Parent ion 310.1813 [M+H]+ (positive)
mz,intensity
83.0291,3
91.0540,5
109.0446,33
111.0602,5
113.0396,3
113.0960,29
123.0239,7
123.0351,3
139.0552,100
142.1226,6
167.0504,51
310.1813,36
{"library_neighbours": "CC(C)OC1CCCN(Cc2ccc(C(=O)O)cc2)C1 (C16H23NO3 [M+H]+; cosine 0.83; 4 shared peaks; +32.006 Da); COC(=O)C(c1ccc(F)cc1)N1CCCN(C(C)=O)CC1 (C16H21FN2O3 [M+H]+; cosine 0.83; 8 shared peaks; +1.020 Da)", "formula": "C17H24FNO3", "fragments": "167.0504 C9H8FO2+, 139.0552 C8H8FO+, 109.0446 C7H6F+", "rdbe": "6", "smiles": "COC(=O)C(c1ccc(F)cc1)N(C)CCC1CCOCC1", "instrument": "Orbitrap ID-X, MSn scans merged into one pseudo-MS2", "collision_energy": "merged NCE 20/30/40/60"}
